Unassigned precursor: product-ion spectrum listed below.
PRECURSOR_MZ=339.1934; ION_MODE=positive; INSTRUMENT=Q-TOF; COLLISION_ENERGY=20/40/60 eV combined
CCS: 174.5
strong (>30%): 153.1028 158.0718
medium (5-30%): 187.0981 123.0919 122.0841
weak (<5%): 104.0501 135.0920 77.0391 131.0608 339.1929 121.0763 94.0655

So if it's [M+H]+, the molecule itself is 339.1934 - 1.0073 = 338.1861 Da.
Neutral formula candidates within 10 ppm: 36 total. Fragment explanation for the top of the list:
C15H23FN6O2 -1.6 ppm, 100%
C18H22N6O +1.8 ppm, 100%
C16H27N4O2P -3.1 ppm, 100%
C15H26N6OS -8.2 ppm, 100%
Coverage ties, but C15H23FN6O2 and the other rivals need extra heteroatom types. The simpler C18H22N6O is right (+1.8 ppm; RDBE 11).
Identify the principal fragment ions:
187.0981 C10H11N4+, loss of C8H12N2O
158.0718 C9H8N3+, loss of C9H15N3O
153.1028 C8H13N2O+, loss of C10H10N4
135.0920 C8H11N2+, loss of C10H12N4O
131.0608 C8H7N2+, loss of C10H16N4O
123.0919 C7H11N2+, loss of C11H12N4O
122.0841 C7H10N2+, loss of C11H13N4O
104.0501 C7H6N+, loss of C11H17N5O
77.0391 C6H5+, loss of C12H18N6O; phenyl
Assign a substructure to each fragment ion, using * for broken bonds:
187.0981 *CNCc1cccc(-n2cncn2)c1
158.0718 *Cc1cccc(-n2cncn2)c1
153.1028 *C1CCOC1c1ccnn1C
104.0501 *NCc1cccc(*)c1
Conclusion: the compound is Cn1nccc1C1OCCC1CNCc1cccc(-n2cncn2)c1, formula C18H22N6O.
